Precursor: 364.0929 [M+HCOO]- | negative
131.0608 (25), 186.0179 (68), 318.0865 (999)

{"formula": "C13H14ClN7O", "precursor_ion": "C14H15ClN7O3-", "class": "Pyrazines", "smiles": "NC(=NCc1ccccc1)NC(=O)c1nc(Cl)c(N)nc1N", "name": "Benzamil", "instrument": "Orbitrap ID-X", "collision_energy": "NCE 15"}
